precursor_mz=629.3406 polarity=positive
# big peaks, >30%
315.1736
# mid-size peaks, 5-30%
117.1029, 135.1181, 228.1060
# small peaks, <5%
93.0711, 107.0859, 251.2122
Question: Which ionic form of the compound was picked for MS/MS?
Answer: [2M+H]+
Question: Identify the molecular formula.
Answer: C15H26N2O3S
Question: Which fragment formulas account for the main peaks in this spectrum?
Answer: 315.1736 C15H27N2O3S+, 228.1060 C11H18NO2S+, 135.1181 C10H15+, 117.1029 C5H13N2O+, 107.0859 C8H11+
Question: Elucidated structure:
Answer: CCCNC(=O)CN1C2CC3CCC2(CS1(=O)=O)C3(C)C
Question: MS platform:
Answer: Bruker timsTOF Pro 2
Question: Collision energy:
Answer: 20/40/60 eV combined
Question: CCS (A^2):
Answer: 249.8
